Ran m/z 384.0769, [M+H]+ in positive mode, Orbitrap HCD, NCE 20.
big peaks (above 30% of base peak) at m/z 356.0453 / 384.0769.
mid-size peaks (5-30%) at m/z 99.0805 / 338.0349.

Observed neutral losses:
C2H4 (ethylene) to 356.0453; C2H6O (ethanol) to 338.0349
Candidate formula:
C18H19Cl2NO4
Annotated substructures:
ester; benzene ring; pyridine; aryl chloride
Identify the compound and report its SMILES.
O1CCC(Cn2cc(C(=O)OCC)c(=O)c3c(Cl)cc(Cl)cc32)CC1
What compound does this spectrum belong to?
ethyl 5,7-dichloro-1-[(oxan-4-yl)methyl]-4-oxo-1,4-dihydroquinoline-3-carboxylate
